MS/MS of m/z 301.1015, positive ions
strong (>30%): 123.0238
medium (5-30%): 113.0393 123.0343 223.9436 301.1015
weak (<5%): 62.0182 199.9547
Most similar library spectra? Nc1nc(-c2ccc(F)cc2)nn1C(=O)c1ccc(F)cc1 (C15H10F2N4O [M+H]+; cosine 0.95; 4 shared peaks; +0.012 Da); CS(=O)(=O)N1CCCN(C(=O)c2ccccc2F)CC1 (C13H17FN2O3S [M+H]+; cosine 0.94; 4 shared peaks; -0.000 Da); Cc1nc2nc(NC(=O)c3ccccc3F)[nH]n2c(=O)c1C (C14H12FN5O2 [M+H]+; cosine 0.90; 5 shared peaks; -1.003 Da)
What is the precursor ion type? [M+H]+
Uncharged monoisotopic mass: 300.0944
Neutral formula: C13H17FN2O3S
Key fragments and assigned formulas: 123.0238 C7H4FO+
What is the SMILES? CCS(=O)(=O)NC1CCN(C(=O)c2ccc(F)cc2)C1
So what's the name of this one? N-[1-(4-FLUOROBENZOYL)PYRROLIDIN-3-YL]ETHANE-1-SULFONAMIDE
Instrument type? Orbitrap ID-X
CE: merged NCE 20/30/60
